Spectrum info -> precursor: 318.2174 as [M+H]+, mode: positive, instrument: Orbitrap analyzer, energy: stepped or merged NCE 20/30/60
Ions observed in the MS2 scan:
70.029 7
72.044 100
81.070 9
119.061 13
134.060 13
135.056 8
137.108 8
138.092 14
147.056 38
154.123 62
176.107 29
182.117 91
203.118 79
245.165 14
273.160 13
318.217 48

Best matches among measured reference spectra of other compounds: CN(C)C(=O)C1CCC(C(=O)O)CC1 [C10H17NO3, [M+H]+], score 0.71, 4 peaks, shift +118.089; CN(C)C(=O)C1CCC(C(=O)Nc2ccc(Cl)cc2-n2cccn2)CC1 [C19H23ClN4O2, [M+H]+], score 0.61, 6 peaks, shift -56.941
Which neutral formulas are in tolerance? C18H27N3O2 (-0.6 ppm), C13H27F4N3O (+3.5 ppm), C11H24FN9O (+4.2 ppm), C15H28FN3O3 (-4.2 ppm); 7 CHNOPSFCl formulas within 5 ppm
Predicted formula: C18H27N3O2
What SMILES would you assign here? N(C(=O)C1CCC(C(=O)N(C)C)CC1)c1cncc(C(C)C)c1
